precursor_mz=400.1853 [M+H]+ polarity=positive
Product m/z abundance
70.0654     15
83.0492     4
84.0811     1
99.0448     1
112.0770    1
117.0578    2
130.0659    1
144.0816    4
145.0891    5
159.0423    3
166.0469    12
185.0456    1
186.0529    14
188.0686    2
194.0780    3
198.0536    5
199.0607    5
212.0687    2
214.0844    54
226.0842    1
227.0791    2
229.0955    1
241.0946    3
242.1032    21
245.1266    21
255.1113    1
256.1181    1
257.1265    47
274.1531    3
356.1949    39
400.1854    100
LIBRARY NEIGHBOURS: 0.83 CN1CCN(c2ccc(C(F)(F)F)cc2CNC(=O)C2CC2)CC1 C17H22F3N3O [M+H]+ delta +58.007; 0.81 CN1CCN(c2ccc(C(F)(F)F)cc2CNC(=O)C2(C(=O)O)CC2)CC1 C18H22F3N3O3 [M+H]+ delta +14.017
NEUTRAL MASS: 399.1770
CANDIDATE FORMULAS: C14H30N3O8P (+2.4 ppm), C19H24F3N3O3 (+2.6 ppm), C13H26FN5O8 (+3.7 ppm), C13H27ClFN7O4 (-4.2 ppm); 93 CHNOPSFCl formulas within 10 ppm
FORMULA: C19H24F3N3O3
PRECURSOR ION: C19H25F3N3O3+
FRAGMENTS: 356.1949 C18H25F3N3O+, 257.1265 C13H16F3N2+, 245.1266 C12H16F3N2+, 214.0844 C11H11F3N+, 70.0654 C4H8N+
NEUTRAL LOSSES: CO2 (carbon dioxide) to 356.1949
SMILES: CN1CCN(c2ccc(C(F)(F)F)cc2CNC(=O)C2(C(=O)O)CCC2)CC1
NAME: 1-({[2-(4-methylpiperazin-1-yl)-5-(trifluoromethyl)phenyl]methyl}carbamoyl)cyclobutane-1-carboxylic acid
INSTRUMENT: Bruker timsTOF Pro 2
COLLISION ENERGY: 20/40/60 eV combined
CCS: 187.6
